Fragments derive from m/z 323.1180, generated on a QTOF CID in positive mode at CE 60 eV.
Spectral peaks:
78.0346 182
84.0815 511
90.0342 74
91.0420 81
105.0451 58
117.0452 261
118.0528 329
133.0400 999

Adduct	[M+H]+
Formula	C14H18N4O3S
Smiles	CNC(=O)C1CCCCN1S(=O)(=O)c1c[nH]c2ncccc12
Name	N-methyl-1-{1H-pyrrolo[2,3-b]pyridine-3-sulfonyl}piperidine-2-carboxamide
